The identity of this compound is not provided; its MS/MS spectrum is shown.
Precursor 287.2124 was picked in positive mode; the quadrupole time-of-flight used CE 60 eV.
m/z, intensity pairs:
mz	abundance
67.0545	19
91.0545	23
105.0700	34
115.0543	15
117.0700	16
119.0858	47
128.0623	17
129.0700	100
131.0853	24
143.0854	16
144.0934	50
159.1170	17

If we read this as [M+H]+, the neutral should be 287.2124 - 1.0073 = 286.2051 Da.
8 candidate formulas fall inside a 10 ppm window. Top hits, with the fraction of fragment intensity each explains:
C18H26N2O +2.1 ppm, 100%
C8H24F2N8O +3.5 ppm, 43%
C16H31O2P -3.6 ppm, 5%
C17H31ClO -4.3 ppm, 5%
C11H23FN8 +7.5 ppm, 55%
Fragment-based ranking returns C18H26N2O; error = +2.1 ppm, RDBE = 7.
Peak-by-peak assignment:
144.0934 C11H12+, loss of C7H15N2O
131.0853 C10H11+, loss of C8H16N2O
129.0700 C10H9+, loss of C8H18N2O
119.0858 C9H11+, loss of C9H16N2O
105.0700 C8H9+, loss of C10H18N2O
91.0545 C7H7+, loss of C11H20N2O; benzyl/tropylium
67.0545 C5H7+, loss of C13H20N2O
Fragment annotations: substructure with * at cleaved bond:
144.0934 *CCC(*)c1ccc(C)c(C)c1
131.0853 *CC(*)c1ccc(C)c(C)c1
129.0700 *CC(*)c1ccc(C)c(C)c1
119.0858 *C(*)c1ccc(C)c(C)c1
Formula C18H26N2O - structure c1(C2CCCN2C(=O)C2CCC(N)C2)ccc(C)c(C)c1.
